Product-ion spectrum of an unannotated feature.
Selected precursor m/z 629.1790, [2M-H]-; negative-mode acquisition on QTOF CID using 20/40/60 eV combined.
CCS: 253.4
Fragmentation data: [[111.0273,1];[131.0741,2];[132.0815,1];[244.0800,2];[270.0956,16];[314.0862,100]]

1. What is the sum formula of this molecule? C17H17NO3S
2. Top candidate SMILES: O=C(CCc1cccs1)Nc1ccc(C2CC2C(=O)O)cc1
